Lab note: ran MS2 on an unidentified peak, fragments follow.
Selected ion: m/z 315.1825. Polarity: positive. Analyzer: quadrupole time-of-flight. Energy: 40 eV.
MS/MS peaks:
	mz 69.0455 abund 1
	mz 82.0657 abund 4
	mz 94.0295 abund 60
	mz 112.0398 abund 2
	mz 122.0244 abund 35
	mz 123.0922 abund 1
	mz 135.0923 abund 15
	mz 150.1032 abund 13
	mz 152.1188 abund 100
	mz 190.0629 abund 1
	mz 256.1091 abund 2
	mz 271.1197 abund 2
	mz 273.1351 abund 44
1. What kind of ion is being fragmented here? [M+H]+
2. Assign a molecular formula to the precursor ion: C17H23N4O2+
3. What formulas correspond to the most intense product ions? 273.1351 C14H17N4O2+; 152.1188 C8H14N3+; 94.0295 C5H4NO+
4. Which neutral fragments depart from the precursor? C3H6 (propene) to 273.1351
5. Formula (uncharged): C17H22N4O2
6. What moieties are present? amide; pyridine; piperidine; imidazole
7. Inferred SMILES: CC(C)Oc1cccc(C(=O)N2CCC(c3ncc[nH]3)CC2)n1
8. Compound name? 2-[4-(1H-imidazol-2-yl)piperidine-1-carbonyl]-6-(propan-2-yloxy)pyridine
